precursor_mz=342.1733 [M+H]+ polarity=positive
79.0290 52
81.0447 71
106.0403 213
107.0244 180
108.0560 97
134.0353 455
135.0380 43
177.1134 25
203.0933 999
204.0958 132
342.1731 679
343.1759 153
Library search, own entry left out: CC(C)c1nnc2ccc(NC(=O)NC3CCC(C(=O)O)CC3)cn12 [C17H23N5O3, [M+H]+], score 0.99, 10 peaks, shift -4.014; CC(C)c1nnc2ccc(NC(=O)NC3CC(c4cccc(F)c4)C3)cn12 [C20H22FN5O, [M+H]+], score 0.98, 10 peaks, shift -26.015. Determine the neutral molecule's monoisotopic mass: 341.1652. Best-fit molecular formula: C18H20FN5O. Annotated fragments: 203.0933 C10H11N4O+. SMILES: CC(C)c1nnc2ccc(NC(=O)NCCc3cccc(F)c3)cn12. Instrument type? Bruker timsTOF Pro 2. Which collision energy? 20/40/60 eV combined. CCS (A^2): 182.4.
